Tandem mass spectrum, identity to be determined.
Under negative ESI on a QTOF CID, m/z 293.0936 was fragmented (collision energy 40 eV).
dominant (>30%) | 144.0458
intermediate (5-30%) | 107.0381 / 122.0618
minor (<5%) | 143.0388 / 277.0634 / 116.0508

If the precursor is [M-H]-, then M = 293.0936 + 1.0073 = 294.1009 Da.
At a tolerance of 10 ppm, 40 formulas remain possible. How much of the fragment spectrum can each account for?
C10H14N8OS -0.9 ppm, 100%
C17H14N2O3 +1.5 ppm, 100%
C14H15FN2O4 -2.4 ppm, 100%
Candidate C17H14N2O3 preferred (+1.5 ppm, RDBE 12); candidates such as C10H14N8OS achieve the same coverage only with more heteroatom kinds.
Observed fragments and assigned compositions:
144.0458 C9H6NO-, loss of C8H7NO2
143.0388 C9H5NO-, loss of C8H8NO2
122.0618 C7H8NO-, loss of C10H5NO2
107.0381 C6H5NO-, loss of C11H8NO2
Substructures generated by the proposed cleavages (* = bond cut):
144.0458 *c1c[nH]c(=O)c2ccccc12
143.0388 *c1c[nH]c(=O)c2ccccc12
122.0618 *Nc1cccc(OC)c1
107.0381 *Nc1cccc(O*)c1
Formula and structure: C17H14N2O3; COc1cccc(NC(=O)c2c[nH]c(=O)c3ccccc23)c1
